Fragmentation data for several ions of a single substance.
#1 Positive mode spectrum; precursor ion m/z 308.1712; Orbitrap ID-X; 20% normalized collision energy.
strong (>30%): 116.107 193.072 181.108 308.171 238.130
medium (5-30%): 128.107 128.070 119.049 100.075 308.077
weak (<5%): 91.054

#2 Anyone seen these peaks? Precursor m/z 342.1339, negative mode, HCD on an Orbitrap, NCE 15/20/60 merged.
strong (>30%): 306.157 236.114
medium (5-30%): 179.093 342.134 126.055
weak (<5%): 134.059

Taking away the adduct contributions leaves 307.1639 from 308.1712 as [M+H]+; 307.1645 from 342.1339 as [M+Cl]-.
1. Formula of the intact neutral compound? C14H21N5O3
2. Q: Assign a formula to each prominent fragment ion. from the [M+Cl]- precursor, 306.157 C14H20N5O3-, 236.114 C10H14N5O2-
3. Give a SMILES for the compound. CCCC(=O)NCC(=O)Nc1cnc(N2CCOCC2)nc1
